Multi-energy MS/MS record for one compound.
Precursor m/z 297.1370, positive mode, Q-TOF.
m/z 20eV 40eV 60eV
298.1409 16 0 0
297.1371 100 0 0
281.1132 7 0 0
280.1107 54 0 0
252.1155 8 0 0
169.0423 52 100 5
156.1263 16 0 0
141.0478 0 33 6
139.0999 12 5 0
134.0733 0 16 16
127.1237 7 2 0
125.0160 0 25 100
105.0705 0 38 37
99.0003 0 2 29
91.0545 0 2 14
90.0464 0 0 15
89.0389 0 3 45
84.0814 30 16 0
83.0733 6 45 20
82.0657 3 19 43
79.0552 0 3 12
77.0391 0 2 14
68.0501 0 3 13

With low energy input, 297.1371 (C15H22ClN2O2+) is the prominent product ion; with high energy input, 125.0160 (C7H6Cl+) is.
Which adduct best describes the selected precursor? [M+H]+. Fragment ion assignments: 280.1107 C15H19ClNO2+, 169.0423 C9H10ClO+, 156.1263 C8H16N2O+, 141.0478 C8H10Cl+, 139.0999 C8H13NO+, 125.0160 C7H6Cl+, 105.0705 C8H9+, 99.0003 C5H4Cl+. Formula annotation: C15H21ClN2O2. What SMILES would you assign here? Cc1ccc(Cl)c(OC(C)C(=O)N2CCC(N)CC2)c1. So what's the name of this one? 1-(4-aminopiperidin-1-yl)-2-(2-chloro-5-methylphenoxy)propan-1-one.
